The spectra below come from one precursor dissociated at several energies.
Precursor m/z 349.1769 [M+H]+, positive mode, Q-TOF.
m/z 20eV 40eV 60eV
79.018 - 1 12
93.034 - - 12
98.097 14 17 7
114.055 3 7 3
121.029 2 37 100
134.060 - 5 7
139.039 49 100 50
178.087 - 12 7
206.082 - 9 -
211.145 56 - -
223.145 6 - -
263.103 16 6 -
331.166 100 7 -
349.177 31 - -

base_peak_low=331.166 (C18H23N2O4+); base_peak_high=121.029 (C7H5O2+)
Question: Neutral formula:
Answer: C18H24N2O5
Question: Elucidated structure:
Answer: Cc1oc(CN(C)C(=O)C2CC(=O)N(C3CCCC3)C2)cc1C(=O)O
Question: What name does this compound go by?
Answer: 5-{[1-(1-cyclopentyl-5-oxopyrrolidin-3-yl)-N-methylformamido]methyl}-2-methylfuran-3-carboxylic acid
